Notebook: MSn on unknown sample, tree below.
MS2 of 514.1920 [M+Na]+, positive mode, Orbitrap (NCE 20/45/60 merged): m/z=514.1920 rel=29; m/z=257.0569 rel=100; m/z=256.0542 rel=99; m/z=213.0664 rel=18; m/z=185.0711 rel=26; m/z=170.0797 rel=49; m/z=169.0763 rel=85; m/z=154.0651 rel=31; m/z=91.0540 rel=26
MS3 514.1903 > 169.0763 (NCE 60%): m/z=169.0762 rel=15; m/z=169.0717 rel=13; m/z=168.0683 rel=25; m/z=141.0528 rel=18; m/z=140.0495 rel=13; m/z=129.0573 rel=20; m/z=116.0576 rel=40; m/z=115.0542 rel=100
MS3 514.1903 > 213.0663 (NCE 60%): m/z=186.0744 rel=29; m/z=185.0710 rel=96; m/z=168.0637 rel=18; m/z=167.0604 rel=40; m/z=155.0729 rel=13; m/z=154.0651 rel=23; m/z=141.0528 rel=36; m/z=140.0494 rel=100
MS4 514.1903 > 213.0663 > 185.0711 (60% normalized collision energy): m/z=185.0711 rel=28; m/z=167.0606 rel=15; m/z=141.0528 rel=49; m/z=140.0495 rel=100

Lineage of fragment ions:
C22H29N5NaO8+ -(C10H20N3NaO6)-> C12H9N2O2+ -(CO)-> C11H9N2O+
formula	C22H29N5O8
smiles	CCOC(=O)C=CC(=O)N(CC(N)=O)NC(=O)C(C)NC(=O)C(C)NC(=O)OCc1ccccc1
